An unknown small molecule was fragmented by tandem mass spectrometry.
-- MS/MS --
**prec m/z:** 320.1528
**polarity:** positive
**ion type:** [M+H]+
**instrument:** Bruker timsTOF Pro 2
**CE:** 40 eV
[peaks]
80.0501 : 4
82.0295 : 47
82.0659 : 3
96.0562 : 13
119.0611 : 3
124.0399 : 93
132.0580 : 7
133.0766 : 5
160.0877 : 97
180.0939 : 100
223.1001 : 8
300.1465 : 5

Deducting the [M+H]+ adduct from the precursor gives 320.1528 - 1.0073 = 319.1455 Da.
Accurate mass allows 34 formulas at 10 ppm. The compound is C15H18FN5O2 (+3.4 ppm, 9 rings plus double bonds).
Reading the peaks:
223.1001 C10H12FN4O+, loss of C5H7NO
180.0939 C9H11FN3+, loss of C6H8N2O2
133.0766 C8H9N2+, loss of C7H10FN3O2
124.0399 C6H6NO2+, loss of C9H13FN4
96.0562 C4H6N3+, loss of C11H13FN2O2
Bond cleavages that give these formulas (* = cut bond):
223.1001 *C(=O)NCC1CC(F)CN1c1cccnn1
180.0939 *CC1CC(F)CN1c1cccnn1
124.0399 *C(=O)c1c(C)noc1C
96.0562 *N(*)c1cccnn1
Final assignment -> N-{[(2S,4S)-4-fluoro-1-(pyridazin-3-yl)pyrrolidin-2-yl]methyl}-3,5-dimethyl-1,2-oxazole-4-carboxamide, C15H18FN5O2, Cc1noc(C)c1C(=O)NCC1CC(F)CN1c1cccnn1
